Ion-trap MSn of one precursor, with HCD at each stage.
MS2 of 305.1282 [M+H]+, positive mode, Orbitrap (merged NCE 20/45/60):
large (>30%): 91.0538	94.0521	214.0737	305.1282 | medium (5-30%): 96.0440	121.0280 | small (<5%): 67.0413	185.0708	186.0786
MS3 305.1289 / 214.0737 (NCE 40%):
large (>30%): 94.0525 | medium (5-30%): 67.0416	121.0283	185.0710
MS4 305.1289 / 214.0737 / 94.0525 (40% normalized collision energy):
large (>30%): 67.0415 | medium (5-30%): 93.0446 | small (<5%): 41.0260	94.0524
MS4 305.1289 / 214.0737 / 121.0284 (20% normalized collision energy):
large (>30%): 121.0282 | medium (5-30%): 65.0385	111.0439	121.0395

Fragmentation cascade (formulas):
C19H17N2O2+, minus C7H7 gives C12H10N2O2+, minus C7H4O2 gives C5H6N2+
C19H17N2O2+, minus C7H7 gives C12H10N2O2+, minus C5H5N2 gives C7H5O2+
1. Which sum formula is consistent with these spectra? C19H16N2O2
2. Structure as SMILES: O=C(Nc1cccnc1)c1ccc(OCc2ccccc2)cc1
